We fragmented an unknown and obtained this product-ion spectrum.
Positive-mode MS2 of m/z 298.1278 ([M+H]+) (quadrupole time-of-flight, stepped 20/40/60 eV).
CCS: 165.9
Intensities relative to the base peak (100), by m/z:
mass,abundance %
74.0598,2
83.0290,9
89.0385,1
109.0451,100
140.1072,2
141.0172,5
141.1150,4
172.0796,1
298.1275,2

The [M+H]+ assignment implies a neutral mass of 298.1278 - 1.0073 = 297.1205 Da.
Taking C15H20FNO2S from the 23 candidates at 10 ppm (+2.2 ppm error, RDBE 6).
Fragment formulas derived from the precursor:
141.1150 C8H15NO+, loss of C7H6FOS
141.0172 C7H6FS+, loss of C8H15NO2
109.0451 C7H6F+, loss of C8H15NO2S; fluorobenzyl
Bond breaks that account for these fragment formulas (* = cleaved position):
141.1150 *C(C)C(=O)NC1CCCC1
109.0451 *Cc1ccc(F)cc1
The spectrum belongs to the C15H20FNO2S compound CC(C(=O)NC1CCCC1)S(=O)Cc1ccc(F)cc1.
